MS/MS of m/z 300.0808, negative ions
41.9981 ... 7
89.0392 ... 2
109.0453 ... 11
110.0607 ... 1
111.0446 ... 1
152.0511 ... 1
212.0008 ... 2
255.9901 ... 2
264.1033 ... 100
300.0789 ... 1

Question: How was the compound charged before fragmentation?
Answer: [M+Cl]-
Question: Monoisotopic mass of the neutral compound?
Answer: 265.1114
Question: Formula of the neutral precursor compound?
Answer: C14H16FNO3
Question: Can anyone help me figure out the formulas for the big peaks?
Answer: 264.1033 C14H15FNO3-; 109.0453 C7H6F-; 41.9981 CNO-
Question: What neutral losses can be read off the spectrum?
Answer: ClH (hydrogen chloride) to 264.1033
Question: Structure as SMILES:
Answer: Cc1ccc(F)cc1C(=O)NC1CCC(C(=O)O)C1
Question: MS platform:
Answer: Orbitrap ID-X
Question: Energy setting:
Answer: NCE 15/20/60 merged
